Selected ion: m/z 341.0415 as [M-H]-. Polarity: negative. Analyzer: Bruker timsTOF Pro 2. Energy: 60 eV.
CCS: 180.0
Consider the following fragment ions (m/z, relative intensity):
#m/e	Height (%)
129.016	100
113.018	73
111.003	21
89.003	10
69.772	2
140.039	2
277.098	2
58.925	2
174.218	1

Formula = C14H12F2N2O4S
Smiles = CC(Oc1ccc(F)c(F)c1)C(=O)NCc1nc(C(=O)O)cs1
